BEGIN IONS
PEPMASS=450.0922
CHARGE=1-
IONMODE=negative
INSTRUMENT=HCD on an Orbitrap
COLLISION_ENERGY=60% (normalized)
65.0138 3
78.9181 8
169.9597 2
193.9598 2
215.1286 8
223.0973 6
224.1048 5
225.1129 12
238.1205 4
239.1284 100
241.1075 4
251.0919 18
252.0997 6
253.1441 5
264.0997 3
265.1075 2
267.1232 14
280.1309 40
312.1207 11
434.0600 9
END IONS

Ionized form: [M-H]-. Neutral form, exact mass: 451.1008. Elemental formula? C22H22BrN5O. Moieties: aniline nitrogen; benzene ring; pyrimidine; aryl bromide. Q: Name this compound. 5-{[(4-BROMOPHENYL)AMINO]METHYL}-2-(4-TERT-BUTYLPHENYL)-4H,7H-[1,2,4]TRIAZOLO[1,5-A]PYRIMIDIN-7-ONE. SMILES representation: CC(C)(C)c1ccc(-c2nc3nc(CNc4ccc(Br)cc4)cc(=O)n3[nH]2)cc1.
